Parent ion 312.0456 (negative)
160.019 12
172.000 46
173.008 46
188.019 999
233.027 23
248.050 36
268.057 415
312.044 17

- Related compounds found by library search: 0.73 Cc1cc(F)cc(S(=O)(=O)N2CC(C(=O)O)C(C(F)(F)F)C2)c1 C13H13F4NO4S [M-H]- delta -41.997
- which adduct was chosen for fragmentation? [M-H]-
- What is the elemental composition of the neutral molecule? C12H12FN3O4S
- Precursor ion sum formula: C12H11FN3O4S-
- Which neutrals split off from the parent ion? CO2 (carbon dioxide) to 268.057
- Moieties: carboxylic acid; sulfonamide; benzene ring; pyrazole; aryl fluoride
- What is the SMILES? Cc1cccc(S(=O)(=O)Nc2cc(C(=O)O)n(C)n2)c1F
- Which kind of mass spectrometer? Bruker timsTOF Pro 2
- Collision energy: 20 eV
- CCS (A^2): 167.5
